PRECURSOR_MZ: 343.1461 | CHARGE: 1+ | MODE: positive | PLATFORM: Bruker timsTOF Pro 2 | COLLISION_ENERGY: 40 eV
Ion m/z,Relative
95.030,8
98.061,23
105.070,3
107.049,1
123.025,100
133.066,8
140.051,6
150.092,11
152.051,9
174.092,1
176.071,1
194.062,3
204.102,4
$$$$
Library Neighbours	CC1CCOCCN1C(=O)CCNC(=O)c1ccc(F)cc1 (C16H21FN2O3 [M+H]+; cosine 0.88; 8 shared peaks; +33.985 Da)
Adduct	[M+H]+
Candidate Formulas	C19H19FN2O3 (+2.5 ppm), C11H18N8O5 (-3.5 ppm), C7H19F5N8S (+4.3 ppm), C14H19F5N2O2 (+6.3 ppm), C15H28Cl2O4 (+6.9 ppm); 65 CHNOPSFCl formulas within 10 ppm
Formula	C19H19FN2O3
Fragments	152.051 C8H7FNO+; 140.051 C7H7FNO+; 123.025 C7H4FO+; 98.061 C5H8NO+; 95.030 C6H4F+
Groups	amide; benzene ring; aryl fluoride
Smiles	O=C(NCCC(=O)N1CCOc2ccccc2C1)c1cccc(F)c1
